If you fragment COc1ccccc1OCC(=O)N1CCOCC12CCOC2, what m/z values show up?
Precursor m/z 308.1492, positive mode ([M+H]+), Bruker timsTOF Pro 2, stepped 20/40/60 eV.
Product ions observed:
- +++, >30%: 308.1498 [C16H22NO5+]
- ++, 5-30%: 99.0684 [C5H9NO+], 112.0766 [C6H10NO+], 113.0842 [C6H11NO+], 122.0373 [C7H6O2+], 137.0614 [C8H9O2+], 140.0717 [C7H10NO2+], 141.0791 [C7H11NO2+], 154.0875 [C8H12NO2+], 185.1058 [C9H15NO3+]
- +, <5%: 82.0658 [C5H8N+], 83.0499 [C5H7O+], 98.0609 [C5H8NO+], 110.0612 [C6H8NO+], 121.0293 [C7H5O2+], 128.0715 [C6H10NO2+], 144.1028 [C7H14NO2+], 156.1028 [C8H14NO2+], 208.0979 [C11H14NO3+], 226.1083 [C11H16NO4+]
